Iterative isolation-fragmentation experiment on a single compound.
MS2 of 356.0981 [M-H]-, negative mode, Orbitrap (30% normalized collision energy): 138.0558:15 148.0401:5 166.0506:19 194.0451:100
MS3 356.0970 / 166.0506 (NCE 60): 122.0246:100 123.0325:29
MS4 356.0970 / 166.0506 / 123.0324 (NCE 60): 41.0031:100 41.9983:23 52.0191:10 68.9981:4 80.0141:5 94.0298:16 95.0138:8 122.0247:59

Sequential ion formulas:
C15H18NO9-, minus C7H10O6 gives C8H8NO3-, minus C2H3O gives C6H5NO2-
{"formula": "C15H19NO9", "class": "Carbohydrates and carbohydrate conjugates", "smiles": "COc1ccc2c(c1)OC(OC1OC(CO)C(O)C(O)C1O)C(=O)N2", "name": "(2S,3R,4S,5S,6R)-2-[[(2R)-3-hydroxy-7-methoxy-2H-1,4-benzoxazin-2-yl]oxy]-6-(hydroxymethyl)oxane-3,4,5-triol"}
